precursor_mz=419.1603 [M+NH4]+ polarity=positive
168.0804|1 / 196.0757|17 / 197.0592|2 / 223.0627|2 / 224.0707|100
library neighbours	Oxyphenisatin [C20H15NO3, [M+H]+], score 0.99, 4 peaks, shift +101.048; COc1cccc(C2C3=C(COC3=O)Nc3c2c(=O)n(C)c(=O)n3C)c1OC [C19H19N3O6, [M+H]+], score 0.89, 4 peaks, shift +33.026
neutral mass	401.1263
formula	C24H19NO5
fragments	224.0707 C14H10NO2+, 196.0757 C13H10NO+
class	Benzenoids > Phenol esters
groups	ester; lactam; benzene ring
name	Oxyphenisatin acetate
smiles	CC(=O)Oc1ccc(C2(c3ccc(OC(C)=O)cc3)C(=O)Nc3ccccc32)cc1
instrument	Orbitrap ID-X
collision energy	NCE 60
